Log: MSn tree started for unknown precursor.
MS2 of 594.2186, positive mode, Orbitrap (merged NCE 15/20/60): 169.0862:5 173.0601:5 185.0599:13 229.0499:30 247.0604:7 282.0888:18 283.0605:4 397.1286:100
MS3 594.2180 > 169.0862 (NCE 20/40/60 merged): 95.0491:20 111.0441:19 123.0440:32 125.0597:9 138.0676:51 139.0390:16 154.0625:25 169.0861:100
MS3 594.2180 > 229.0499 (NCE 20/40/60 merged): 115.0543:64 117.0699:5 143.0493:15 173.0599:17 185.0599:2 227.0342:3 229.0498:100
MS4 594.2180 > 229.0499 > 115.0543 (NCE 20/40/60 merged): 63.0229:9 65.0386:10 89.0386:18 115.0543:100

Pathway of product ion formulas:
C28H36NO13+ -(C19H23NO10)-> C9H13O3+
C28H36NO13+ -(C15H27NO9)-> C13H9O4+ -(C4H2O4)-> C9H7+
How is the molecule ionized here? [M+NH4]+. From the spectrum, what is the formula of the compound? C28H32O13. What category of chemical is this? Lignan lactones / Podophyllotoxins. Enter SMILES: COc1cc(C2c3cc4c(cc3C(OC3OC(CO)C(O)C(O)C3O)C3COC(=O)C23)OCO4)cc(OC)c1OC. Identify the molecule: Podophyllotoxin 4-O-glucoside. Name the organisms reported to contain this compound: Sinopodophyllum hexandrum, Linum flavum, Linum catharticum, Linum cariense.
